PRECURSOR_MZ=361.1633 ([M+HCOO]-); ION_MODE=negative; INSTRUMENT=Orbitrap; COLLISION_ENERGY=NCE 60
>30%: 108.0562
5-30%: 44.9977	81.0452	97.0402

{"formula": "C15H20N6O2", "precursor_ion": "C16H21N6O4-", "fragments": "108.0562 C5H6N3-; 97.0402 C4H5N2O-; 81.0452 C4H5N2-", "smiles": "Cc1ncc(NC(=O)NC2CCCC2Oc2cnn(C)c2)cn1", "name": "rac-3-[(1R,2S)-2-[(1-methyl-1H-pyrazol-4-yl)oxy]cyclopentyl]-1-(2-methylpyrimidin-5-yl)urea"}
